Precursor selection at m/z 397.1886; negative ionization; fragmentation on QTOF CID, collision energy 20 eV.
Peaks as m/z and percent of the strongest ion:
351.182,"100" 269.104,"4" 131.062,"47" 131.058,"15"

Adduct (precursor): [M+HCOO]-. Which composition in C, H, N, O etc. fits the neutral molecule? C20H24N4O2. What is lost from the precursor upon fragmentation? CH2O2 (formic acid from the adduct) to 351.182. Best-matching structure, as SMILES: COc1ccc(CNC(=O)NCCCn2c(C)nc3ccccc32)cc1.
